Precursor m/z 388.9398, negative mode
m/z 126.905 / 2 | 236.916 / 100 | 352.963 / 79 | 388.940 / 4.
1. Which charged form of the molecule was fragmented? [M+Cl]-
2. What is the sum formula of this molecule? C9H11IN2O5
3. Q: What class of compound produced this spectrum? Pyrimidine 2-deoxyribonucleosides
4. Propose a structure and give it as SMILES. O=c1[nH]c(=O)n(C2CC(O)C(CO)O2)cc1I
5. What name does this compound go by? idoxuridine
6. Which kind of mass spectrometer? Orbitrap ID-X
7. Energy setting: NCE 15%
